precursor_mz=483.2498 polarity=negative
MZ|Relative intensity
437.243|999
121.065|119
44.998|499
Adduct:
[M+HCOO]-
Which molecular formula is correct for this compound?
C26H34N2O4
Which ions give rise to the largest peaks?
437.243 C26H33N2O4-
Putative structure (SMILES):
Cc1ccc(C)c(OCC(=O)NC2CCCCC2NC(=O)COc2cc(C)ccc2C)c1
Instrument:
Orbitrap ID-X
Which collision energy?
NCE 15
